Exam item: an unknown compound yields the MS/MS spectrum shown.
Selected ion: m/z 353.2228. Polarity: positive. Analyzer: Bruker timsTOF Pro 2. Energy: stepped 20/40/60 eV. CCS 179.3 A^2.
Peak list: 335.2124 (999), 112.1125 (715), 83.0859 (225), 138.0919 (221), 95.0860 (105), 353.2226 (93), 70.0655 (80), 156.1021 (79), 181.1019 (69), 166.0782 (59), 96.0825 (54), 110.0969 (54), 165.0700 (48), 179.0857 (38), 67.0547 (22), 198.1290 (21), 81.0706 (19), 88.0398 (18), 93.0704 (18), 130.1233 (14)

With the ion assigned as [M+H]+, the free molecule has mass 353.2228 - 1.0073 = 352.2155.
Within 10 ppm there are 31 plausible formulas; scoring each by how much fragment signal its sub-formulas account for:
C13H30FN6O2P +0.9 ppm, 94%
C22H28N2O2 +1.3 ppm, 98%
C19H29FN2O3 -2.0 ppm, 91%
C12H26F2N8O2 +2.4 ppm, 96%
C15H25FN8O +5.6 ppm, 89%
The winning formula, C22H28N2O2, shows a +1.3 ppm deviation and RDBE 10.
Breaking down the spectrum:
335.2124 C22H27N2O+, loss of water (H2O)
181.1019 C14H13+, loss of C8H16N2O2
166.0782 C13H10+, loss of C9H19N2O2
156.1021 C8H14NO2+, loss of C14H15N
138.0919 C8H12NO+, loss of C14H17NO
112.1125 C7H14N+, loss of C15H15NO2
95.0860 C7H11+, loss of C15H18N2O2
83.0859 C6H11+, loss of C16H18N2O2
70.0655 C4H8N+, loss of C18H21NO2
Putative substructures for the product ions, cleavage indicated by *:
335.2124 *C1(C)CCCN(C(=O)NCCc2cccc(-c3ccccc3)c2)CC1
181.1019 *CCc1cccc(-c2ccccc2)c1
166.0782 *Cc1cccc(-c2ccccc2)c1
156.1021 *C(=O)N1CCCC(C)(O)CC1
The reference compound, c1ccccc1-c1cccc(CCNC(=O)N2CCCC(C)(O)CC2)c1, has the formula C22H28N2O2.
